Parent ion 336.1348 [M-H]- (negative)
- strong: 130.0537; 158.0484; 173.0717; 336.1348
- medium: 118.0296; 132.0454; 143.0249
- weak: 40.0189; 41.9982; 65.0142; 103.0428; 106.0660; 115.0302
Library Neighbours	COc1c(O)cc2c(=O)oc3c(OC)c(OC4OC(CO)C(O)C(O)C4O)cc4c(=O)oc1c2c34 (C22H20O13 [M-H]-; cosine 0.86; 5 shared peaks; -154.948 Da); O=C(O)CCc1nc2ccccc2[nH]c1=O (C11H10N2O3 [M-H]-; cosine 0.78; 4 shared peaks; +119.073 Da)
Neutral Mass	337.1426
Candidate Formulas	C19H19N3O3 (-1.7 ppm), C12H16FN9O2 (+2.9 ppm), C19H22ClF2N (+3.5 ppm), C9H20ClF4N7 (+4.7 ppm); 25 CHNOPSFCl formulas within 5 ppm
Formula	C19H19N3O3
Fragments	173.0717 C10H9N2O-, 158.0484 C9H6N2O-, 130.0537 C8H6N2-
Groups	amide, alcohol, methoxy, benzene ring, pyrazole
Smiles	COc1cccc(-c2cc(C(=O)Nc3cc(CO)ccc3C)[nH]n2)c1
Instrument	Orbitrap ID-X, MSn scans merged into one pseudo-MS2
Collision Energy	stepped or merged NCE 20/40/45/60
